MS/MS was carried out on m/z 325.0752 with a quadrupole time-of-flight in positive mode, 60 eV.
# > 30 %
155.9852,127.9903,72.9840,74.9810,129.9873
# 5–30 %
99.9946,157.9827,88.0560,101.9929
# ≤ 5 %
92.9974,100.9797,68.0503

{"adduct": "[M+H-NH3]+", "formula": "C15H17ClFN3O3", "smiles": "NC(=O)C1CC(F)CN1C(=O)c1cnc(OCC2CC2)c(Cl)c1"}
